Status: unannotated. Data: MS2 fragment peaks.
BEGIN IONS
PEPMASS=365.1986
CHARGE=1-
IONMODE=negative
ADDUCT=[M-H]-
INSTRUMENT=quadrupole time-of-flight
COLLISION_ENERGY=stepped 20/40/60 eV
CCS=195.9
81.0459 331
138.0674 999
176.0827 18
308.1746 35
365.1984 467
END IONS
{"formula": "C21H26N4O2", "smiles": "Cc1cc(C(=O)N(C)C2CN(C(=O)CC3CC3Cc3ccccc3)C2)[nH]n1"}
